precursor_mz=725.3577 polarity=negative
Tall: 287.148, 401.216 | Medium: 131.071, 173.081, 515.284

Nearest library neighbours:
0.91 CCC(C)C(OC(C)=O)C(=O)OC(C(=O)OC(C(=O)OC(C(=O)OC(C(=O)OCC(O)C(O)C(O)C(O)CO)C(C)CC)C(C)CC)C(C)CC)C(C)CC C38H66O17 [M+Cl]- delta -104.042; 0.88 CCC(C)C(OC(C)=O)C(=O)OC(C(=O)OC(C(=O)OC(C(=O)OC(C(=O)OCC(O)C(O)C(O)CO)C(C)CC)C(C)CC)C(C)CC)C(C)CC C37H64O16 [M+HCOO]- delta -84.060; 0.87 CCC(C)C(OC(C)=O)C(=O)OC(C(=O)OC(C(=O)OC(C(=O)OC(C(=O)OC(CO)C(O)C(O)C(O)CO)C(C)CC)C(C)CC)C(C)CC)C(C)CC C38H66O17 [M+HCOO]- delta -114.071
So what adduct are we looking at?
[M+HCOO]-
Candidate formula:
C32H56O15
What's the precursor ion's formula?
C33H57O17-
Double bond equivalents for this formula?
5
Which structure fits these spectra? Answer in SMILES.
CCC(C)C(OC(C)=O)C(=O)OC(C(=O)OC(C(=O)OC(C(=O)OCC(O)C(O)C(O)C(O)CO)C(C)CC)C(C)CC)C(C)CC
Which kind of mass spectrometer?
Orbitrap ID-X
Energy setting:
NCE 20
